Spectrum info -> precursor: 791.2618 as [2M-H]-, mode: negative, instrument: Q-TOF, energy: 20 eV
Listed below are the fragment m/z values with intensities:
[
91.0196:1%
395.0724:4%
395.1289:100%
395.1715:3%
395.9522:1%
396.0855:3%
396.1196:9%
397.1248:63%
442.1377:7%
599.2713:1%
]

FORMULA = C21H21ClN4O2
SMILES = Cc1cc(NC(=O)c2cc(NC(=O)C(C)C)ccc2Cl)n(-c2ccccc2)n1
